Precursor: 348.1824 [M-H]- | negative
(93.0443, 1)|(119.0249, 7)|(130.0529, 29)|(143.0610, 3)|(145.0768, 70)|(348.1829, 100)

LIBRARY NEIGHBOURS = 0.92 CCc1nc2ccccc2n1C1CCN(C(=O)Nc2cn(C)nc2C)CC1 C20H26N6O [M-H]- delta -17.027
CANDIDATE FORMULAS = C20H23N5O (-1.7 ppm), C9H26ClF2N9O (-5.8 ppm), C15H28F5NS (+9.8 ppm); 30 CHNOPSFCl formulas within 10 ppm
FORMULA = C20H23N5O
FRAGMENTS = 145.0768 C9H9N2-; 143.0610 C9H7N2-; 130.0529 C8H6N2-; 119.0249 C6H3N2O-
SMILES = CCc1nc2ccccc2n1C1CCN(C(=O)Nc2ccncc2)CC1
INSTRUMENT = Bruker timsTOF Pro 2
COLLISION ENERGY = stepped 20/40/60 eV
CCS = 201.4
